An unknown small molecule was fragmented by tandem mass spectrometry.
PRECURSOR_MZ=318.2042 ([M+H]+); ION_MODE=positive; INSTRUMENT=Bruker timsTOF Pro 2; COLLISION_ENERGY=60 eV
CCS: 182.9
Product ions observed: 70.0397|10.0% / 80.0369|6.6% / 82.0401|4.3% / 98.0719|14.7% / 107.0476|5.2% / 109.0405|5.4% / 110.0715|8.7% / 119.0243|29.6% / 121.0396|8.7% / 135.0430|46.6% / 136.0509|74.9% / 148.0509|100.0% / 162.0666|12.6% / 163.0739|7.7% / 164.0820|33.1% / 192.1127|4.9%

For [M+H]+ the neutral molecule weighs 318.2042 - 1.0073 = 317.1969.
The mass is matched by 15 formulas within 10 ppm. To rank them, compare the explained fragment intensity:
C15H23N7O +1.6 ppm, 100%
C17H26F3NO +0.9 ppm, 87%
C19H27NO3 -6.8 ppm, 87%
C10H23F4N7 +5.7 ppm, 70%
C19H27NO3 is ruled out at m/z 119.0243, a fragment that C15H23N7O explains as C6H3N2O+.
Top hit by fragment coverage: C15H23N7O [+1.6 ppm, RDBE 8]
Sub-formulas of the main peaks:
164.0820 C8H10N3O+, loss of C7H14N4
162.0666 C8H8N3O+, loss of C7H16N4
148.0509 C7H6N3O+, loss of C8H18N4
136.0509 C6H6N3O+, loss of C9H18N4
121.0396 C6H5N2O+, loss of C9H19N5
119.0243 C6H3N2O+, loss of C9H21N5
110.0715 C5H8N3+, loss of C10H16N4O
98.0719 C4H8N3+, loss of C11H16N4O
70.0397 C2H4N3+, loss of C13H20N4O
Bond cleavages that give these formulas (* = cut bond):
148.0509 *CNC(=O)Nc1ccc(*)nc1
136.0509 *NC(=O)Nc1ccc(*)nc1
121.0396 *C(=O)Nc1ccc(*)nc1
119.0243 *C(=O)Nc1ccc(*)nc1
Compound: 1-[6-(diethylamino)pyridin-3-yl]-3-[(4-ethyl-4H-1,2,4-triazol-3-yl)methyl]urea. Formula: C15H23N7O. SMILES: CCN(CC)c1ccc(NC(=O)NCc2nncn2CC)cn1.
